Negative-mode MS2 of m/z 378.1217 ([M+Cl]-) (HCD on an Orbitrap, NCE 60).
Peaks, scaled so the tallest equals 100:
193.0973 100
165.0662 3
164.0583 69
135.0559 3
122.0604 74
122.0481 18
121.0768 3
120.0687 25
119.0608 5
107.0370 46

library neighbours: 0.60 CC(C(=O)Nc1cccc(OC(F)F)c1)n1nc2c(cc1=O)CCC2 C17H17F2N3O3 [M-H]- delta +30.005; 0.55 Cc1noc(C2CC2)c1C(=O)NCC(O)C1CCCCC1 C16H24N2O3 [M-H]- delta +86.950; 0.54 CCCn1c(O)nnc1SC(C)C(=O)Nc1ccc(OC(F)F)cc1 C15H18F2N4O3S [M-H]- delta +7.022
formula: C18H21N3O4
fragments: 193.0973 C10H13N2O2-, 165.0662 C8H9N2O2-, 122.0604 C7H8NO-, 120.0687 C7H8N2-, 119.0608 C7H7N2-
smiles: c1(OC)cccc(NC(=O)Nc2cc(C(=O)OCC)c(C)nc2C)c1
